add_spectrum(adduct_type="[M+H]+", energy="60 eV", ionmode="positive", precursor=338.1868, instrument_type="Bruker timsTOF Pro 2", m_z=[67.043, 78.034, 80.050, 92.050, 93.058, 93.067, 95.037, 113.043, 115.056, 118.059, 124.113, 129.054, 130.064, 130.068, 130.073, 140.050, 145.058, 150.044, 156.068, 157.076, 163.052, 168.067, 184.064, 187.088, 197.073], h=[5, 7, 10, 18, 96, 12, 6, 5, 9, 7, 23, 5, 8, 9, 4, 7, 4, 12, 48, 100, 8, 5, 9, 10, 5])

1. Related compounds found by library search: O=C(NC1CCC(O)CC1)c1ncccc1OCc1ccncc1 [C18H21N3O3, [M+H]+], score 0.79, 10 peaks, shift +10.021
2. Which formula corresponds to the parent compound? C20H23N3O2
3. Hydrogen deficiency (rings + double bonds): 11
4. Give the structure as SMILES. c1(COc2cccnc2C(=O)NC2CC23CCCCC3)ccncc1
